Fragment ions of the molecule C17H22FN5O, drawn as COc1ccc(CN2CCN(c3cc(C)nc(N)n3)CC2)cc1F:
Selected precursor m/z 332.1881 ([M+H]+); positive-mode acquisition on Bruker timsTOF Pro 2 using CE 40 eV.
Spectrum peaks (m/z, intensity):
- 137.0835; 0.07
- 138.0908; 0.17
- 139.0561; 1.00
- 148.0755; 0.11
- 151.0988; 0.19
- 165.1144; 0.09
- 192.1254; 0.10
- 332.1893; 0.23
